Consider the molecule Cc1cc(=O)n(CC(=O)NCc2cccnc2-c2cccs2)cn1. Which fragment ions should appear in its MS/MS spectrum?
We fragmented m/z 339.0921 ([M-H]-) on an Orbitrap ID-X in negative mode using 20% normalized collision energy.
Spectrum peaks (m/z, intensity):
big peaks, >30%: 109.041 [C5H5N2O-] 123.057 [C6H7N2O-] 215.029 [C11H7N2OS-] 339.092 [C17H15N4O2S-]
small peaks, <5%: 41.998 [CNO-] 141.067
